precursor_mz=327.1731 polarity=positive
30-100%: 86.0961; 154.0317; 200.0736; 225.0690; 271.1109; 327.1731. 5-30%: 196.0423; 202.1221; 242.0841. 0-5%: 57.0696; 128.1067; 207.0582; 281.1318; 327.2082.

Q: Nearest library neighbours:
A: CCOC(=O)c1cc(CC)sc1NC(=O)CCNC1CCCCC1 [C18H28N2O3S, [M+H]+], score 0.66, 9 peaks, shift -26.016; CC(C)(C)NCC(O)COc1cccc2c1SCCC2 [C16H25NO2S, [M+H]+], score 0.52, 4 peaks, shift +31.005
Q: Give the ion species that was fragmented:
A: [M+H]+
Q: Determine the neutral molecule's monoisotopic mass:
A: 326.1664
Q: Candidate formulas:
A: C11H27ClN6OS (+0.8 ppm), C16H26N2O3S (-1.8 ppm), C17H27O4P (+3.5 ppm); 19 CHNOPSFCl formulas within 5 ppm
Q: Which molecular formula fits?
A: C16H26N2O3S
Q: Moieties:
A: ester; amide; secondary amine; thiophene
Q: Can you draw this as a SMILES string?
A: CCOC(=O)c1cc(CC)sc1NC(=O)CCNC(C)(C)C
Q: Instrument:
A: Orbitrap ID-X
Q: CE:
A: 20% (normalized)
